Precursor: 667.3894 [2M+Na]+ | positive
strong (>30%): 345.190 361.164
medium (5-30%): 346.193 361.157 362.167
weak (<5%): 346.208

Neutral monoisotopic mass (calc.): 322.2005. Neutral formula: C16H26N4O3. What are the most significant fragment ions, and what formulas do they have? 345.190 C16H26N4NaO3+. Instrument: Bruker timsTOF Pro 2. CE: 20 eV. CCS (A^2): 242.7.
